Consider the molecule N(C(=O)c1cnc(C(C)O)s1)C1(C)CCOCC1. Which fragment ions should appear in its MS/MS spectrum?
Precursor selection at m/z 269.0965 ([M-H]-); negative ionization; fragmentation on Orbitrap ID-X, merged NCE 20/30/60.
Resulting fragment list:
above 30% of base peak	128.0171 [C5H6NOS-], 56.9799
5-30%	269.0965 [C12H17N2O3S-], 83.9908 [C3H2NS-]
below 5%	172.0070
